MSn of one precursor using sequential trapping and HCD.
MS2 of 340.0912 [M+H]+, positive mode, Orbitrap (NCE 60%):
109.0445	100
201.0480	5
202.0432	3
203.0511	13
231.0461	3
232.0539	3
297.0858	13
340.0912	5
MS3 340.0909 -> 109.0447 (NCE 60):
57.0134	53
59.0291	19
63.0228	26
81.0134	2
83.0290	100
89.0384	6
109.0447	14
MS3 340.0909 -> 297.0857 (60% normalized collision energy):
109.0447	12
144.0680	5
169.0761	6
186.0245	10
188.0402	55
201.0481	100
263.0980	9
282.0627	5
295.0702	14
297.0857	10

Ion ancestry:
C18H15FN3OS+ -(C11H9N3OS)-> C7H6F+
C18H15FN3OS+ -(CHNO)-> C17H14FN2S+
Q: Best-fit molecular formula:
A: C18H14FN3OS
Q: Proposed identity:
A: 3-(4-fluorobenzyl)-7,9-dimethylpyrido[3',2':4,5]thieno[3,2-d]pyrimidin-4(3H)-one
Q: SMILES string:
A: s1c2nc(C)cc(C)c2c2ncn(Cc3ccc(F)cc3)c(=O)c12
